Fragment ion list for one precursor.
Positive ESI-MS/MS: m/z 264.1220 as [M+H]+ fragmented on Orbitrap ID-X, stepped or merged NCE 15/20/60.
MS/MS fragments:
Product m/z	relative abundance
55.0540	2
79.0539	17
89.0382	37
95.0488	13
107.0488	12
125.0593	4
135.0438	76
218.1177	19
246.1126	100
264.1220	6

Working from [M+H]+: M = 264.1220 - 1.0073 = 263.1147 Da.
Tolerance 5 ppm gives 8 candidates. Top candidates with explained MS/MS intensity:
C15H18FNS +1.2 ppm, 20%
C7H14FN7O3 +1.9 ppm, 44%
C12H19F2NOS -3.1 ppm, 51%
C14H17NO4 -3.9 ppm, 100%
The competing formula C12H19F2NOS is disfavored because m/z 135.0438, explained by C14H17NO4 as C8H7O2+, is not a subformula ion of it.
Chosen: C14H17NO4. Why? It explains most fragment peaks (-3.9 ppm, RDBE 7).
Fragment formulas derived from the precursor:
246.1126 C14H16NO3+, loss of water (H2O)
218.1177 C13H16NO2+, loss of formic acid (or H2O + CO) (CH2O2)
135.0438 C8H7O2+, loss of C6H11NO2
107.0488 C7H7O+, loss of C7H11NO3
95.0488 C6H7O+, loss of C8H11NO3
89.0382 C7H5+, loss of C7H13NO4
79.0539 C6H7+, loss of C8H11NO4
Fragment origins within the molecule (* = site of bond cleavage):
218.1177 *C1(CNC(=O)c2ccc(CO)cc2)CCC1
135.0438 *C(=O)c1ccc(CO)cc1
107.0488 *c1ccc(CO)cc1
95.0488 *CC1(C(*)=O)CCC1
Conclusion: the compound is O=C(NCC1(C(=O)O)CCC1)c1ccc(CO)cc1, formula C14H17NO4.
